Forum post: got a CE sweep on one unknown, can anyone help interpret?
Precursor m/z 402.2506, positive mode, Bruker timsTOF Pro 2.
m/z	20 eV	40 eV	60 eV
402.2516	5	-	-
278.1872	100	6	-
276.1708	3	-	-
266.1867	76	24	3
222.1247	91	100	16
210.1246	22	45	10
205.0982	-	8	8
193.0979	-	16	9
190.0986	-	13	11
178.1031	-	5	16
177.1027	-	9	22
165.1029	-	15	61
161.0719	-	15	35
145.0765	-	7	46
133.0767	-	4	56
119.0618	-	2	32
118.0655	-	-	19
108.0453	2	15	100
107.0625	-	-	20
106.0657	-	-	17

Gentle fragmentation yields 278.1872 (C15H24N3O2+) as the main ion, while stronger fragmentation makes 108.0453 (C6H6NO+) the main ion.
{"adduct": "[M+H]+", "fragments": "278.1872 C15H24N3O2+, 266.1867 C14H24N3O2+, 222.1247 C11H16N3O2+, 210.1246 C10H16N3O2+, 193.0979 C10H13N2O2+, 190.0986 C10H12N3O+, 177.1027 C10H13N2O+, 165.1029 C9H13N2O+", "formula": "C21H31N5O3", "smiles": "COCCn1cc(C2C(CNC(=O)c3cccn3C)CC(=O)N2C(C)(C)C)cn1"}
